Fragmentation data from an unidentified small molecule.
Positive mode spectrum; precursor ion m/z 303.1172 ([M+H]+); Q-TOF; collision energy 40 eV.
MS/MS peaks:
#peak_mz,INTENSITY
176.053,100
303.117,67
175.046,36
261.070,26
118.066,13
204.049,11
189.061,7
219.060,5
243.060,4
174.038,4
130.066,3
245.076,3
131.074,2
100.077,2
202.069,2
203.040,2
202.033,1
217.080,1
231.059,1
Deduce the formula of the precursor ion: C16H19N2O2S+
Loss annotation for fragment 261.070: C3H6
So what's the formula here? C16H18N2O2S
rdbe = 9
Structure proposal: Cc1cnccc1-c1ccc(C(=O)N2CCOCC2C)s1
